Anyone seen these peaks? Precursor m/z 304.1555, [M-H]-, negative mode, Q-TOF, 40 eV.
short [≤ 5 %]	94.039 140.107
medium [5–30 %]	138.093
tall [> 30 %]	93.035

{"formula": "C17H23NO4", "groups": "carboxylic acid, alcohol, tertiary amine, benzene ring, pyrrolidine", "smiles": "C1CC(O)CC2CN(CCOc3ccccc3C(=O)O)CC12"}
